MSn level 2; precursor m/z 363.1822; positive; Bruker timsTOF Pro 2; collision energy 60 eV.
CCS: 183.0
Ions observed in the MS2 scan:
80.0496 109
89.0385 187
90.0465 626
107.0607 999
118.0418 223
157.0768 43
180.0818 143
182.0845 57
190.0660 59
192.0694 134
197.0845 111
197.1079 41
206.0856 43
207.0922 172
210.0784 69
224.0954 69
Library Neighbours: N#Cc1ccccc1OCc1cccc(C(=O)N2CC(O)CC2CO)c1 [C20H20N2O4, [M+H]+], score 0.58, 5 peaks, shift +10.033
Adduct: [M+H]+
Neutral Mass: 362.1743
Formula: C21H22N4O2
Groups: amide; benzene ring; pyrazole
Name: N-[4-(2-methylpropanamido)phenyl]-4-[(1H-pyrazol-1-yl)methyl]benzamide
Smiles: CC(C)C(=O)Nc1ccc(NC(=O)c2ccc(Cn3cccn3)cc2)cc1
